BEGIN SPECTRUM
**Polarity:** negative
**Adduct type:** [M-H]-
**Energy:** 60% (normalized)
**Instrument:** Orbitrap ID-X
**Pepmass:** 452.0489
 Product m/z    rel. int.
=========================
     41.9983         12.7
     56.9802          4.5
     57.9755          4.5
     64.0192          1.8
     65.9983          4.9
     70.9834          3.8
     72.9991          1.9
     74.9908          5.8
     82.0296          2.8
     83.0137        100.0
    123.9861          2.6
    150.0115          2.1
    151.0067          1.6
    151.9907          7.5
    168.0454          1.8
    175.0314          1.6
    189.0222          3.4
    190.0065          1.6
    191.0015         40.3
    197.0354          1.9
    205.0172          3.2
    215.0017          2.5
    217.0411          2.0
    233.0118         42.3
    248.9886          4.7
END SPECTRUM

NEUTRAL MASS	453.0561
DIAGNOSTIC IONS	41.9983 = cyanate
FORMULA	C19H17ClFN3O5S
RDBE	12
CLASS	Amino acids, peptides, and analogues
NAME	Flucloxacillin
SMILES	CC1(C)SC2C(NC(=O)c3c(-c4c(F)cccc4Cl)noc3C)C(=O)N2C1C(=O)O
